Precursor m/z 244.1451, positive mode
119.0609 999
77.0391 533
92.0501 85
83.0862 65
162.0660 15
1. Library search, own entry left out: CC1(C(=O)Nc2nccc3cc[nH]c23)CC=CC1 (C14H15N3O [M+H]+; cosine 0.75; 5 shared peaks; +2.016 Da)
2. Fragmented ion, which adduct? [M+H]+
3. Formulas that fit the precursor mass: C11H18FN3O2 (-2.0 ppm), C14H17N3O (+2.7 ppm), C12H22NO2P (-4.1 ppm), C9H17F4N3 (+8.1 ppm), C7H14FN9 (+9.1 ppm); 8 CHNOPSFCl formulas within 10 ppm
4. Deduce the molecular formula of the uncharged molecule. C14H17N3O
5. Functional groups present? benzene ring
6. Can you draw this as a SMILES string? c1ccc(-c2noc(NC3CCCCC3)n2)cc1
7. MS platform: Bruker timsTOF Pro 2
8. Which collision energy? 40 eV
9. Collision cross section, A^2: 160.5
